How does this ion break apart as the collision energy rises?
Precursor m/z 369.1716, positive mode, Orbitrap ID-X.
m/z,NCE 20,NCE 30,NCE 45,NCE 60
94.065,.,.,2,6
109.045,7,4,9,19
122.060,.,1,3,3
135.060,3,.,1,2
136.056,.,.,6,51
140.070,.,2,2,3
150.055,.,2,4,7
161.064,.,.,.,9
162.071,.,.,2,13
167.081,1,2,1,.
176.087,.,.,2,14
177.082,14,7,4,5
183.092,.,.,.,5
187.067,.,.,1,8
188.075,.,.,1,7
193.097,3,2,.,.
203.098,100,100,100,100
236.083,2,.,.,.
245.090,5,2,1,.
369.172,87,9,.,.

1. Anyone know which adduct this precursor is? [M+H]+
2. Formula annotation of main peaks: 203.098 C12H12FN2+; 177.082 C10H10FN2+; 109.045 C7H6F+
3. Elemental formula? C20H21FN4O2
4. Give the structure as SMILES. Cc1c(C(C)NC(=O)c2onc3c2CCCC3)cnn1-c1ccc(F)cc1
5. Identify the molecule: N-{1-[1-(4-fluorophenyl)-5-methyl-1H-pyrazol-4-yl]ethyl}-4,5,6,7-tetrahydro-2,1-benzoxazole-3-carboxamide
